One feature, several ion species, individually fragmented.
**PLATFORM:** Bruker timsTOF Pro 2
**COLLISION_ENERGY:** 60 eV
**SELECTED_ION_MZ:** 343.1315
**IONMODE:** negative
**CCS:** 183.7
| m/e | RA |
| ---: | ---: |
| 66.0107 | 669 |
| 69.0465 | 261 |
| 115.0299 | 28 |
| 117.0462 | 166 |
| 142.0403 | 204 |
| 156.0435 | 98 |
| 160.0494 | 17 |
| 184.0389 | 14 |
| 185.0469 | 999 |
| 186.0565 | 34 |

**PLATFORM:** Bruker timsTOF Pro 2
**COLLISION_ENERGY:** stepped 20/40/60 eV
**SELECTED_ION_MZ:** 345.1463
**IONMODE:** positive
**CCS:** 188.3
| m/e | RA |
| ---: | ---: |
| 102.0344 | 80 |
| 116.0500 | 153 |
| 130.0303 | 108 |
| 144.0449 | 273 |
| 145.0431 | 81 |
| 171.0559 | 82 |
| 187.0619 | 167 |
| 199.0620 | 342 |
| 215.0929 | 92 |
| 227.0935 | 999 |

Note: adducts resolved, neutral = 344.1388 from 343.1315 as [M-H]-, 344.1390 from 345.1463 as [M+H]+.
1. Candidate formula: C19H16N6O
2. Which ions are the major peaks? from the [M+H]+ precursor, 227.0935 C12H11N4O+, 215.0929 C11H11N4O+, 199.0620 C10H7N4O+, 187.0619 C9H7N4O+, 116.0500 C8H6N+
3. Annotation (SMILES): CCn1c(=O)c2ccccc2n2c(CNc3ccc(C#N)cc3)nnc12
